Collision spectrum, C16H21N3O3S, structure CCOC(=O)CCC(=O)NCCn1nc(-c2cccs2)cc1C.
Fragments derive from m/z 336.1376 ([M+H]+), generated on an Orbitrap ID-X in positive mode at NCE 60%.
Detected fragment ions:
44.0494,532 C2H6N+;
55.0177,171 C3H3O+;
55.0541,182 C4H7+;
70.0650,69 C4H8N+;
72.0442,82 C3H6NO+;
73.0282,64 C3H5O2+;
98.0599,616 C5H8NO+;
100.0391,119 C4H6NO2+;
101.0232,161 C4H5O3+;
126.0548,999 C6H8NO2+;
165.0481,139 C8H9N2S+;
191.0638,80 C10H11N2S+
